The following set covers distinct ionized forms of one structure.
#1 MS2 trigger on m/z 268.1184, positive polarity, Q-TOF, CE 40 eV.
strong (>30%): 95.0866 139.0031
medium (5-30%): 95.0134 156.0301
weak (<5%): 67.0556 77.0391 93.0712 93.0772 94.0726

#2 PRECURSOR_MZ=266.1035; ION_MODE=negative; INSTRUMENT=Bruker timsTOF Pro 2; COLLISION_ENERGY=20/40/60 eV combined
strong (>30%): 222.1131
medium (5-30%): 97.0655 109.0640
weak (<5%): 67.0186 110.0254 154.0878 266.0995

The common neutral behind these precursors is 267.1111 from 268.1184 as [M+H]+; 267.1108 from 266.1035 as [M-H]-.
FORMULA	C13H17NO5
FRAGMENTS	from the [M-H]- precursor, 222.1131 C12H16NO3-, 97.0655 C6H9O-
SMILES	C(=O)(O)c1ccc(C(=O)NCC2CCCCC2O)o1
